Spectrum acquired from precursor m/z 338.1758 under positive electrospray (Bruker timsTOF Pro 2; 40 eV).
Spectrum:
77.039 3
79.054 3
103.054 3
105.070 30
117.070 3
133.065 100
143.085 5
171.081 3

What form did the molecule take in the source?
[M+H]+
Possible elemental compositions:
C21H23NO3 (+2.2 ppm), C13H28ClN5OS (-5.3 ppm), C15H28ClNO5 (+8.7 ppm); 36 CHNOPSFCl formulas within 10 ppm
What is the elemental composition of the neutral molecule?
C21H23NO3
Structure, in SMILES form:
Cc1ccc(C(=O)N2CCC(c3ccccc3C(=O)O)CC2)cc1C
